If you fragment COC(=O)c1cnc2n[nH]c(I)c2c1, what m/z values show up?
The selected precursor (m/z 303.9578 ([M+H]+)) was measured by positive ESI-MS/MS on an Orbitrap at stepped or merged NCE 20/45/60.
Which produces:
91.029   4
118.028   8
118.040   14
146.035   100
149.047   2
176.045   6
177.053   16
223.944   3
303.958   86
